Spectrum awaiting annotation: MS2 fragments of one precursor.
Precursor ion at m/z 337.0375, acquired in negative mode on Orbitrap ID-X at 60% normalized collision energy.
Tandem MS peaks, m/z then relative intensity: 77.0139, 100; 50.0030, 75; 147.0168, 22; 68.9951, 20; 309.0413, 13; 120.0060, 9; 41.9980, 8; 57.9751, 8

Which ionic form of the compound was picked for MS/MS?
[M-H]-
Neutral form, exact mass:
338.0449
Peak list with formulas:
309.0413 C13H8F3N4S-; 77.0139 C4HN2-; 68.9951 CF3-
The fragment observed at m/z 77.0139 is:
C4HN2-
Diagnostic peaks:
41.9980 = cyanate
Chemical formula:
C14H9F3N4OS
Compound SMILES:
Cc1cccc2sc(NC(=O)c3nccc(C(F)(F)F)n3)nc12
